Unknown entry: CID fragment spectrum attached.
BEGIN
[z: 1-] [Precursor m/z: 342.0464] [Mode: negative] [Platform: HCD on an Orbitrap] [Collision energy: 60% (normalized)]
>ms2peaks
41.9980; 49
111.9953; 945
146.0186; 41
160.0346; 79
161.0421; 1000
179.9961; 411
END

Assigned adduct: [M-H]-. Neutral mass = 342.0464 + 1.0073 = 343.0537 Da.
50 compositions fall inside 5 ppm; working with C17H14ClN3OS (-2.7 ppm; RDBE 12).
Consistent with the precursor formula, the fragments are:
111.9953 C5H3ClN-, loss of C12H10N2OS
41.9980 CNO-, loss of C16H13ClN2S; cyanate
Formula C17H14ClN3OS - structure Cc1ccc(-c2csc(NC(=O)c3cccnc3Cl)n2)c(C)c1.
